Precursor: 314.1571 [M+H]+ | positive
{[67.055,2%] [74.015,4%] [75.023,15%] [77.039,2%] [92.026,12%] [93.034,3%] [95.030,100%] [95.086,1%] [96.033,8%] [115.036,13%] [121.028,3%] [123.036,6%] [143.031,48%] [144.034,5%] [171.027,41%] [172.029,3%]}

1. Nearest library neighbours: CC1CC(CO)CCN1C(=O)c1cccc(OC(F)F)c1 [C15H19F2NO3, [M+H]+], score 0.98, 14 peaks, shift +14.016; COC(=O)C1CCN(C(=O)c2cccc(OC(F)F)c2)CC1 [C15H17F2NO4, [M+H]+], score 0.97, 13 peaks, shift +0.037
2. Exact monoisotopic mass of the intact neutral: 313.1489
3. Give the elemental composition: C16H21F2NO3
4. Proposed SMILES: COC1(C)CCCN(C(=O)c2cccc(OC(F)F)c2)CC1
5. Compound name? 1-[3-(difluoromethoxy)benzoyl]-4-methoxy-4-methylazepane
6. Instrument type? Bruker timsTOF Pro 2
7. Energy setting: 60 eV
8. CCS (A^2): 167.9
